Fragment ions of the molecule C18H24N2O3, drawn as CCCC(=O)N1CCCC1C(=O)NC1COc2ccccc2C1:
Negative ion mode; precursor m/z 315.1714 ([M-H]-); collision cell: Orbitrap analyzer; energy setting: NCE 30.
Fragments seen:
	245.129[100] "C14H17N2O2-"
	113.072[51] "C5H9N2O-"
	139.087[15] "C7H11N2O-"
	183.114[9] "C9H15N2O2-"
	93.034[8] "C6H5O-"
	119.050[5] "C8H7O-"
	315.171[3] "C18H23N2O3-"
